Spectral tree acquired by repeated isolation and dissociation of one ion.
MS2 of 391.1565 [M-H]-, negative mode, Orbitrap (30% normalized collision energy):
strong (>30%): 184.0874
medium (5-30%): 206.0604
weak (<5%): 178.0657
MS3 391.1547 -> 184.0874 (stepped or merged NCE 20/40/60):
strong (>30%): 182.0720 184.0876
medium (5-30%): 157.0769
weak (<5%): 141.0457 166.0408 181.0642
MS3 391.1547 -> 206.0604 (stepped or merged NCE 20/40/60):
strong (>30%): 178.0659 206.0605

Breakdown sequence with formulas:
C25H19N4O- -(C14H9NO)-> C11H10N3-
C25H19N4O- -(C11H11N3)-> C14H8NO-
Q: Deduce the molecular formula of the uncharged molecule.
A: C25H20N4O
Q: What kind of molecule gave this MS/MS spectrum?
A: Benzenoids / Fluorenes
Q: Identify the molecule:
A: TrkA-IN-1
Q: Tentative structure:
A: c12ccccc1C(NC(=O)Nc1cnc(C)nc1-c1ccccc1)c1ccccc1-2
